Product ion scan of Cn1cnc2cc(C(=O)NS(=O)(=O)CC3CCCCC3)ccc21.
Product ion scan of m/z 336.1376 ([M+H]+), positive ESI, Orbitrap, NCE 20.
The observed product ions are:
High: 336.1379
Mid: 158.0713; 176.0821; 177.0660
